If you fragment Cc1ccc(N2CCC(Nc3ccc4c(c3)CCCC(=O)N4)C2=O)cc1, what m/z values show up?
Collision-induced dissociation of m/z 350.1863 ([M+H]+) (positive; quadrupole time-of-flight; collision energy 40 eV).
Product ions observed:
176.095 <100.0> C10H12N2O+; 120.082 <33.2> C8H10N+; 147.092 <26.4> C9H11N2+; 121.077 <23.3> C7H9N2+; 203.118 <15.6> C12H15N2O+; 132.081 <10.3> C9H10N+; 174.092 <10.0> C11H12NO+; 159.092 <3.7> C10H11N2+; 215.082 <3.3> C12H11N2O2+; 243.113 <3.3> C14H15N2O2+; 215.119 <2.5> C13H15N2O+; 332.177 <2.4> C21H22N3O+; 187.087 <2.2> C11H11N2O+; 91.055 <2.1> C7H7+
